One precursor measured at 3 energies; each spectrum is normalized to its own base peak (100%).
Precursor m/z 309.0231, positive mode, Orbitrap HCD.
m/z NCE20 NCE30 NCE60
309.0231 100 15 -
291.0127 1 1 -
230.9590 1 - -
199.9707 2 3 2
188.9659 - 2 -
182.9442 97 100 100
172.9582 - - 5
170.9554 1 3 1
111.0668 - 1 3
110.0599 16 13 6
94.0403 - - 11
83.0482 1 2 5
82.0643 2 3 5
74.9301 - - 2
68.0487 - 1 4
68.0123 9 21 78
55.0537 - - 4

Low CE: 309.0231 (C13H14BrN2O2+) most intense. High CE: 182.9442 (C7H4BrO+) most intense.
Which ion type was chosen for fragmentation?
[M+H]+
What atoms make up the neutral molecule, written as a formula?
C13H13BrN2O2
Q: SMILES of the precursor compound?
O=C1C=C(NNC(=O)c2ccccc2Br)CCC1
